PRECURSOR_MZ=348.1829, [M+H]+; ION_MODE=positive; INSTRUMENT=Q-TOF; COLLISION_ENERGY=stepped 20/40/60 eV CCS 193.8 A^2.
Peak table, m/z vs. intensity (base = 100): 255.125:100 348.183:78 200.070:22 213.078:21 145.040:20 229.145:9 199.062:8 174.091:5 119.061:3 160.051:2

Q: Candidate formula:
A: C20H21N5O
Q: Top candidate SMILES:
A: O=C(Nc1ccccc1)Nc1ccc(-c2nnc3n2CCCCC3)cc1
